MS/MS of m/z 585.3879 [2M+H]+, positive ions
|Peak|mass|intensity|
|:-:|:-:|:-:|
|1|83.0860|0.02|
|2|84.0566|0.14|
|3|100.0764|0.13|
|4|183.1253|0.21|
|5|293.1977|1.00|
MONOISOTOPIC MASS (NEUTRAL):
292.1899
Elemental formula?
C15H24N4O2
Determine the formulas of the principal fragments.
293.1977 C15H25N4O2+; 183.1253 C8H15N4O+; 100.0764 C5H10NO+; 84.0566 C3H6N3+
Contained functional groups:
amide, methoxy, pyrrolidine
Record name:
3-[(2S,4R)-1-cyclohexanecarbonyl-4-methoxypyrrolidin-2-yl]-4-methyl-4H-1,2,4-triazole
Elucidated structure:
COC1CC(c2nncn2C)N(C(=O)C2CCCCC2)C1
Instrument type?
Bruker timsTOF Pro 2
CE:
stepped 20/40/60 eV
CCS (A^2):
242.4
